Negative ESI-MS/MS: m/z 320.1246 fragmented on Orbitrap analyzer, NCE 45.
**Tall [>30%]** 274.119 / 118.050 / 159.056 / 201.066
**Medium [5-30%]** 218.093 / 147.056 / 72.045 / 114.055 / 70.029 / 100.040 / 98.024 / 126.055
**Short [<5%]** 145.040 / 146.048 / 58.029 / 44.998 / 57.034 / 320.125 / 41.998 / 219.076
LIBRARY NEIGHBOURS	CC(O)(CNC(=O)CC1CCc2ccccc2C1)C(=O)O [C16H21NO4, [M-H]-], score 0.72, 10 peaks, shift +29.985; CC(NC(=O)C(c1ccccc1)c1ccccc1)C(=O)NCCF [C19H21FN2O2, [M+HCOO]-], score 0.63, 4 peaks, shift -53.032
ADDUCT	[M-H]-
FORMULA	C15H19N3O5
FRAGMENTS	274.119 C14H16N3O3-; 218.093 C11H12N3O2-; 201.066 C11H9N2O2-; 159.056 C9H7N2O-; 147.056 C8H7N2O-; 118.050 C4H8NO3-; 114.055 C5H8NO2-; 72.045 C3H6NO-
NEUTRAL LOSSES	CH2O2 (formic acid (or H2O + CO)) to 274.119
GROUPS	carboxylic acid, amide, alcohol, benzene ring, imidazole
SMILES	CC(O)(CNC(=O)CCCc1ccc2[nH]c(=O)[nH]c2c1)C(=O)O
